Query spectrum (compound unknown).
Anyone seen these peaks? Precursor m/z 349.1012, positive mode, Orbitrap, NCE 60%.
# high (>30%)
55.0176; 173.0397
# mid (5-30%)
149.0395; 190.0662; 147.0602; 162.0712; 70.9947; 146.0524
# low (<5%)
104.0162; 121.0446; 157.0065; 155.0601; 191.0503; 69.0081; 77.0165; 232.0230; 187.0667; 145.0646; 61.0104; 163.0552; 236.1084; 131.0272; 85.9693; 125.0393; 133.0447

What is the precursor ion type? [M+H]+. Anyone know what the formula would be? C17H17FN2O3S. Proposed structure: CCOC(=O)C1=C(C)N=C2SCCC(=O)N2C1c1cccc(F)c1. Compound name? ethyl 6-(3-fluorophenyl)-8-methyl-4-oxo-3,4-dihydro-2H,6H-pyrimido[2,1-b][1,3]thiazine-7-carboxylate.
